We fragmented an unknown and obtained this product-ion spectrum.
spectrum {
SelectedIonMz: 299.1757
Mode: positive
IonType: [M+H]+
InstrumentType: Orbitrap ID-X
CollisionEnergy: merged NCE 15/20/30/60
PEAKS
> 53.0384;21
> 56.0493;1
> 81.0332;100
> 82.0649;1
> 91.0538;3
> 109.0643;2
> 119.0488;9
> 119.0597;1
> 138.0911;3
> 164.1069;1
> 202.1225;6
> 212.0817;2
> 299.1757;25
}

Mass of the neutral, [M+H]+ basis: 299.1757 - 1.0073 = 298.1684 Da
Filtering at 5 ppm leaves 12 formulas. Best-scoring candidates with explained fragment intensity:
C18H22N2O2 +1.0 ppm, 99%
C8H20F2N8O2 +2.3 ppm, 20%
C15H23FN2O3 -2.8 ppm, 95%
C13H23ClN6 +3.9 ppm, 24%
C16H27O3P -4.6 ppm, 89%
Since C18H22N2O2 explains more fragment intensity than any rival, it was chosen (+1.0 ppm, RDBE 9).
Which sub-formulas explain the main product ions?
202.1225 C13H16NO+, loss of C5H7NO
138.0911 C8H12NO+, loss of C10H11NO
119.0488 C8H7O+, loss of C10H16N2O
91.0538 C7H7+, loss of C11H16N2O2
81.0332 C5H5O+, loss of C13H18N2O
53.0384 C4H5+, loss of C14H18N2O2
The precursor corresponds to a C18H22N2O2 species with structure Cc1ccc(C(=O)N2CCC(NCc3ccco3)CC2)cc1.
